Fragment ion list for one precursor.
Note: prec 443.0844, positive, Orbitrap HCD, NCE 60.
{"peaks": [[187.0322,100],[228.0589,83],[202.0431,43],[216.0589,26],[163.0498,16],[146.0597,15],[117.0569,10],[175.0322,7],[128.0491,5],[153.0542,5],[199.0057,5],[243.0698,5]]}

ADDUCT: [M+H]+
NEUTRAL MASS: 442.0769
FORMULA: C20H18N4O4S2
RDBE: 14
SMILES: Cc1nn2c(CNS(=O)(=O)c3ccc4c(c3)OCCO4)c(-c3ccccc3)nc2s1
NAME: N-({2-METHYL-6-PHENYLIMIDAZO[2,1-B][1,3,4]THIADIAZOL-5-YL}METHYL)-2,3-DIHYDRO-1,4-BENZODIOXINE-6-SULFONAMIDE
